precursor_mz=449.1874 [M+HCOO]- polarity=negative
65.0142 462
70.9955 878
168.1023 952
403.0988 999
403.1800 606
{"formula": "C20H28N4O3S", "precursor_ion": "C21H29N4O5S-", "fragments": "403.1800 C20H27N4O3S-, 168.1023 C9H14NO2-", "groups": "amide; alcohol; thiazole", "smiles": "Cc1nc(-c2c(C)c(C)nn(C)c2=O)sc1C(=O)NCC(O)C1CCCCC1", "instrument": "Orbitrap ID-X", "collision_energy": "merged NCE 20/30/60"}
